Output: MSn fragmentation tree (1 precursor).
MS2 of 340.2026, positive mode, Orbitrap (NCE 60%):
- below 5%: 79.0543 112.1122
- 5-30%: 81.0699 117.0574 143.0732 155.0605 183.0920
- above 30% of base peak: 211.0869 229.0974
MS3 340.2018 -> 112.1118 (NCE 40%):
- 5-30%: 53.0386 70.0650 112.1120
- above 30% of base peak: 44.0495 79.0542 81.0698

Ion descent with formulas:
C20H26N3O2+ -(C13H12N2O2)-> C7H14N+
Which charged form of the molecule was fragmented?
[M+H]+
Molecular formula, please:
C20H25N3O2
Candidate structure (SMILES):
CN(CC1(O)CCCC1)C(=O)c1nn(-c2ccccc2)c2c1CCC2
